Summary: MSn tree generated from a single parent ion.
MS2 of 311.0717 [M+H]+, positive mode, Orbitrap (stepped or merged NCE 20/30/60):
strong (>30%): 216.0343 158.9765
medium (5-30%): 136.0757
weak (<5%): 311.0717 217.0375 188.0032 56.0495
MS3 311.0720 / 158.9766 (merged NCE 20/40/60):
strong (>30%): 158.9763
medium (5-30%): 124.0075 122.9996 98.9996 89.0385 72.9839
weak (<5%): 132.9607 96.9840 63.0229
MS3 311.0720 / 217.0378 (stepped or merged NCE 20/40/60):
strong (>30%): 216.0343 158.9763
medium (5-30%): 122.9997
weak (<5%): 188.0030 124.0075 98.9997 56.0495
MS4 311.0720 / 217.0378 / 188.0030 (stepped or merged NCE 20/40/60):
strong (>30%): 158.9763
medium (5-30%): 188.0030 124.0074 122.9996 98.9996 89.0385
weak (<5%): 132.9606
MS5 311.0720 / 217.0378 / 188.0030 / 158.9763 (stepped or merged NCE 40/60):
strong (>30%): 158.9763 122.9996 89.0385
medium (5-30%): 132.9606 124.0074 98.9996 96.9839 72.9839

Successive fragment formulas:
C15H17Cl2N2O+, minus C8H12N2O gives C7H5Cl2+
So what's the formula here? C15H16Cl2N2O. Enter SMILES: Clc1cccc(CNCCCOc2ccccn2)c1Cl.
